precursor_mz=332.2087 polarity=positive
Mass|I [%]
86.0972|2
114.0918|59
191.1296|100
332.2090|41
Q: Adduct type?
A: [M+H]+
Q: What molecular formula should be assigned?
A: C17H25N5O2
Q: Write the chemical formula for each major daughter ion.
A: 191.1296 C10H15N4+; 114.0918 C6H12NO+
Q: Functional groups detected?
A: tertiary amine, pyridine, morpholine
Q: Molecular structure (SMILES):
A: CC1CN(C)CC(c2nc(-c3ccc(NC(C)(C)C)cn3)no2)O1
Q: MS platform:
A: Bruker timsTOF Pro 2
Q: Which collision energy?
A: 20 eV
Q: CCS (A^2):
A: 192.5
